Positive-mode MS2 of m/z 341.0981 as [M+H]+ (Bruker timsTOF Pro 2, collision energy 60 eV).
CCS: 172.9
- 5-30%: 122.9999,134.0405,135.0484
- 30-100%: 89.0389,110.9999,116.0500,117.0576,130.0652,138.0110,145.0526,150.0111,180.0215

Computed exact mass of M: 340.0902
Which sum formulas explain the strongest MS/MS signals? 110.9999 C6H4Cl+
m/z 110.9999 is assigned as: C6H4Cl+
Loss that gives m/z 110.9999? C9H12F2N4O
Chemical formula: C15H15ClF2N4O
What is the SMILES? O=C(c1cn(-c2ccccc2Cl)nn1)N1CCCCC1C(F)F
